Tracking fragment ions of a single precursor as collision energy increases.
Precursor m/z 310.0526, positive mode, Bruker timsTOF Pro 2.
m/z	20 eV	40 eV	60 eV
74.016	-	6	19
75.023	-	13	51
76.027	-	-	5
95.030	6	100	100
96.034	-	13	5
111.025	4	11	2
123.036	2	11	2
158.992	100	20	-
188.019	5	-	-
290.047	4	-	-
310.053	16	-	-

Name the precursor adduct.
[M+H-NH3]+
Give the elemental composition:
C12H14F4N2O2S
Canonical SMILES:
NC1CCC(C(F)(F)F)N(S(=O)(=O)c2ccccc2F)C1
Any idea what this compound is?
1-(2-fluorobenzenesulfonyl)-6-(trifluoromethyl)piperidin-3-amine
